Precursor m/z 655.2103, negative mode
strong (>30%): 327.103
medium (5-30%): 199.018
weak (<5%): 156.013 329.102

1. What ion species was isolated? [2M-H]-
2. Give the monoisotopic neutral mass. 328.1093
3. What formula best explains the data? C14H20N2O5S
4. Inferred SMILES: O=C(O)C(CNC(=O)c1ccc(S(N)(=O)=O)cc1)CC(C)C
5. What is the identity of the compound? 4-methyl-2-{[(4-sulfamoylphenyl)formamido]methyl}pentanoic acid
6. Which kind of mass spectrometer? Bruker timsTOF Pro 2
7. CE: 40 eV
8. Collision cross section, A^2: 248.3
